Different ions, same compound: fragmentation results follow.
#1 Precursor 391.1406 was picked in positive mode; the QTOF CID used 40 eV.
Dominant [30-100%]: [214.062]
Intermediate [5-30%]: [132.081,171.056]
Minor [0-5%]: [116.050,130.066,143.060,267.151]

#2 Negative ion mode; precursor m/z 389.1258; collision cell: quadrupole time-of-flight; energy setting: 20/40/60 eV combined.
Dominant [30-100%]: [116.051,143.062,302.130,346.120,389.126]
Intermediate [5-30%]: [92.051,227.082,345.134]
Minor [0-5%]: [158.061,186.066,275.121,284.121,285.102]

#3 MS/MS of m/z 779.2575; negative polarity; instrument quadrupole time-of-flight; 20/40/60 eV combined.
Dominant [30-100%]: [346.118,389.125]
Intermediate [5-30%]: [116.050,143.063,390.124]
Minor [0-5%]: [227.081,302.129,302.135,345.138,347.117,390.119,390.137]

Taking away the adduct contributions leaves 390.1333 from 391.1406 as [M+H]+, 390.1331 from 389.1258 as [M-H]-, 390.1324 from 779.2575 as [2M-H]-.
formula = C21H18N4O4
fragments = from the [M-H]- precursor, 346.120 C20H16N3O3-; 345.134 C20H17N4O2-; 302.130 C19H16N3O-; 143.062 C9H7N2-; 116.051 C8H6N-
smiles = NC(=O)c1cc(C(=O)N2Cc3ccccc3CC2C(=O)O)nn1-c1ccccc1
